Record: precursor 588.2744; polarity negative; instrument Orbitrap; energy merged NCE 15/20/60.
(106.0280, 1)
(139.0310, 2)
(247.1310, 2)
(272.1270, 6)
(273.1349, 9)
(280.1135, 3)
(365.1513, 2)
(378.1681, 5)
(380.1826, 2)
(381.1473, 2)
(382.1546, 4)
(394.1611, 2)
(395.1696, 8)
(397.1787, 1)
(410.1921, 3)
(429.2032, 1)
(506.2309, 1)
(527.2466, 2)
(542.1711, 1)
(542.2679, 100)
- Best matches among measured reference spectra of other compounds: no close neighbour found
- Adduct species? [M+HCOO]-
- Formula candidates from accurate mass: C27H35F2N7O3 (-1.4 ppm), C29H44ClF2NO2S (+2.3 ppm), C20H41ClF2N9O2P (-2.8 ppm), C21H39F6N3O6 (+3.5 ppm), C19H42N7O9P (-3.6 ppm); 123 CHNOPSFCl formulas within 5 ppm
- Molecular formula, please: C27H35F2N7O3
- Precursor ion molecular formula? C28H36F2N7O5-
- What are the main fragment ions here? 542.2679 C27H34F2N7O3-
- Chemical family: Pyrimidodiazepines
- Any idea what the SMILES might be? COc1cc(C(=O)NC2CCN(C)CC2)ccc1Nc1ncc2c(n1)N(C1CCCC1)CC(F)(F)C(=O)N2C
